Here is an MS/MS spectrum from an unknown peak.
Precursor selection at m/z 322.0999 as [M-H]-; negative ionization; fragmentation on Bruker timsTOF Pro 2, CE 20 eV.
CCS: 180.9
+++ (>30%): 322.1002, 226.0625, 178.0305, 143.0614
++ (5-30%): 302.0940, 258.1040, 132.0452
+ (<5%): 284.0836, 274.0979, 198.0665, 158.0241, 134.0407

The [M-H]- assignment implies a neutral mass of 322.0999 + 1.0073 = 323.1072 Da.
Formula: C18H14FN3O2, +0.5 ppm, RDBE 13 (one of 53 candidates at 10 ppm).
Fragment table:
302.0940 C18H12N3O2-, loss of hydrogen fluoride (FH)
258.1040 C17H12N3-, loss of CHFO2
226.0625 C12H8N3O2-, loss of C6H5F
178.0305 C9H5FNO2-, loss of C9H8N2
143.0614 C9H7N2-, loss of C9H6FNO2
Bond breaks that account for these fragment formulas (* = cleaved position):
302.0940 *c1ccccc1C(=O)NCC(=O)Nc1ccc2ncccc2c1
226.0625 *C(=O)NCC(=O)Nc1ccc2ncccc2c1
178.0305 *C(=O)CNC(=O)c1ccccc1F
143.0614 *Nc1ccc2ncccc2c1
In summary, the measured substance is O=C(CNC(=O)c1ccccc1F)Nc1ccc2ncccc2c1, of composition C18H14FN3O2.
